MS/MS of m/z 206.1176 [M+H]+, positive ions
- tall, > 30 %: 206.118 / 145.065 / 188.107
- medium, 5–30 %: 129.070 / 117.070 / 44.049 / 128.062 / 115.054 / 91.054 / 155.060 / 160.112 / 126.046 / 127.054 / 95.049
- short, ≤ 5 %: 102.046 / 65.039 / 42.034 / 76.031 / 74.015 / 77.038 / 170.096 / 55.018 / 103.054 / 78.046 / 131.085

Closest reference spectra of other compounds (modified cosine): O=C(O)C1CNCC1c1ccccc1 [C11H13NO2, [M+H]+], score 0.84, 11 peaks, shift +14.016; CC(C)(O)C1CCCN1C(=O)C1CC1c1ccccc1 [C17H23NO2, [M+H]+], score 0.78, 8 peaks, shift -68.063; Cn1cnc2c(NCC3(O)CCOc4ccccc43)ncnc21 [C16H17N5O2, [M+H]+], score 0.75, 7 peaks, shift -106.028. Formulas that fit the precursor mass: C12H15NO2 (+0.2 ppm), C5H15N7S (-3.1 ppm), C7H16ClN5 (+4.4 ppm). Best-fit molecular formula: C12H15NO2. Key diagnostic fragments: 91.054 = benzyl/tropylium. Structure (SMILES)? CN1CC(C(=O)O)C(c2ccccc2)C1. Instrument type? Orbitrap ID-X, MSn scans merged into one pseudo-MS2. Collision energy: stepped or merged NCE 20/30/40/60.
